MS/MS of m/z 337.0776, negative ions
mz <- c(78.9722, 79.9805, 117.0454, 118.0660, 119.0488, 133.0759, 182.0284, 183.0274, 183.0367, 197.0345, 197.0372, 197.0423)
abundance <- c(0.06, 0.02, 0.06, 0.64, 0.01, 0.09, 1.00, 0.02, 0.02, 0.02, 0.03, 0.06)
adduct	[M-H]-
candidate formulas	C11H20Cl2N6S (+0.5 ppm), C16H19ClN2O2S (-2.1 ppm), C15H16FN2O4P (+5.0 ppm), C9H21F2N2O5PS (-8.3 ppm), C18H15N2O3P (+8.4 ppm); 100 CHNOPSFCl formulas within 10 ppm
formula	C16H19ClN2O2S
fragments	182.0284 C8H8NO2S-; 118.0660 C8H8N-
smiles	CC(c1cccc(S(N)(=O)=O)c1)N(C)Cc1ccc(Cl)cc1
name	3-(1-{[(4-chlorophenyl)methyl](methyl)amino}ethyl)benzene-1-sulfonamide
instrument	Bruker timsTOF Pro 2
collision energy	60 eV
ccs	184.0
